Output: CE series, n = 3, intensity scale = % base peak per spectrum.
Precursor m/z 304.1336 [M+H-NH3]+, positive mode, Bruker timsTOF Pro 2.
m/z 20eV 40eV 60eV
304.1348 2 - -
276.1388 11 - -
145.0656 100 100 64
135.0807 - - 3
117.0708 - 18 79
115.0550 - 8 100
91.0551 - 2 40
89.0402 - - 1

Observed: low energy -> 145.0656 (C10H9O+) base peak; high energy -> 115.0550 (C9H7+) base peak.
fragments: 276.1388 C19H18NO+; 145.0656 C10H9O+; 117.0708 C9H9+; 115.0550 C9H7+; 91.0551 C7H7+
formula: C20H20N2O2
smiles: NC(=O)C1Cc2ccccc2CN1C(=O)c1ccc2c(c1)CCC2
